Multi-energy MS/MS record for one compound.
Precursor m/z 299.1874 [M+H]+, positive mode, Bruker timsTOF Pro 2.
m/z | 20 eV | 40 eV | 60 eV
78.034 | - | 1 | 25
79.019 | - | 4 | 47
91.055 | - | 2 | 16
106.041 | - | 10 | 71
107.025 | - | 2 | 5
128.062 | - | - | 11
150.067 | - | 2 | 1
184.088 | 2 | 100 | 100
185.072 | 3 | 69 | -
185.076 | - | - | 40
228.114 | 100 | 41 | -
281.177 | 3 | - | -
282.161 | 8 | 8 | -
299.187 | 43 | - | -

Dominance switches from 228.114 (C13H14N3O+) to 184.088 (C11H10N3+) across the collision energy range.
fragments: 228.114 C13H14N3O+, 185.072 C11H9N2O+, 184.088 C11H10N3+, 106.041 C5H4N3+, 91.055 C7H7+, 79.019 C5H3O+, 78.034 C5H4N+
formula: C17H22N4O
smiles: CC1(C)CN(C(=O)c2cc(Cc3ccccc3)n[nH]2)CCN1
